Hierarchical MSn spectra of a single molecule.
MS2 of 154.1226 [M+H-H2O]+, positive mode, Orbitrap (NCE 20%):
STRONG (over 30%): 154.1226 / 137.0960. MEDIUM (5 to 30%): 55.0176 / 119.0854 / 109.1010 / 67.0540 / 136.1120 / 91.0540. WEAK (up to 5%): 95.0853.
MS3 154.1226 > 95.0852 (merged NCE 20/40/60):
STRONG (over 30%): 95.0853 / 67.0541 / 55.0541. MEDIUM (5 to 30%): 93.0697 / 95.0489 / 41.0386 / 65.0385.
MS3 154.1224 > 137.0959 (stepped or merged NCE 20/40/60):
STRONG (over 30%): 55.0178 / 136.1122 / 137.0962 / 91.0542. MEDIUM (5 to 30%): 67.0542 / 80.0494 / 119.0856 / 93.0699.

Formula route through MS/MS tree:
C9H16NO+ -(C2H5NO)-> C7H11+
C9H16NO+ -(H3N)-> C9H13O+
1. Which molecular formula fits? C9H17NO2
2. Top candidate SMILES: NCC1(CC(=O)O)CCCCC1
3. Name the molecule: gabapentin
